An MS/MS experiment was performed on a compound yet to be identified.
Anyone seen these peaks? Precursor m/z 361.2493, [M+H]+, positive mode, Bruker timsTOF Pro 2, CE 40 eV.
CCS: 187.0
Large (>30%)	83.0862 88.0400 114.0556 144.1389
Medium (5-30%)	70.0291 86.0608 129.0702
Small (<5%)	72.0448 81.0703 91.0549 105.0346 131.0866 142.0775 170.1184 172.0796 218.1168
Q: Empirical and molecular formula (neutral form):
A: C21H32N2O3
Q: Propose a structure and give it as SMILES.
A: CC(C)CC1COCCN1C(=O)NCC1(c2ccccc2)CCOCC1
